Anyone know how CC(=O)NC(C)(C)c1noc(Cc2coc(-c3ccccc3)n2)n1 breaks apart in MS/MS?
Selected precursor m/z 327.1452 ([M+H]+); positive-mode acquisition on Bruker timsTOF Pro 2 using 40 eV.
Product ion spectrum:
267.1252 <4>
186.0555 <19>
158.0607 <28>
130.0659 <33>
105.0337 <6>
103.0547 <100>
83.0611 <2>
77.0393 <2>
Ion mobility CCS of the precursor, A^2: 172.8
